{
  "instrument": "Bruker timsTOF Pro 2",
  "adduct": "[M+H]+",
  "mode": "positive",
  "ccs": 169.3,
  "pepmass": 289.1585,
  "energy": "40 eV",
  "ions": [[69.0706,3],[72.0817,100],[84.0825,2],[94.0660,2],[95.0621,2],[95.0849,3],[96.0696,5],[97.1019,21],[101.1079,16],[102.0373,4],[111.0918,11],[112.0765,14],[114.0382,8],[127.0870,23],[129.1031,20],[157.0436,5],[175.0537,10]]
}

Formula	C13H24N2O3S
Smiles	CC1(C)CNC(=O)C1NS(=O)(=O)CC1CCCCC1
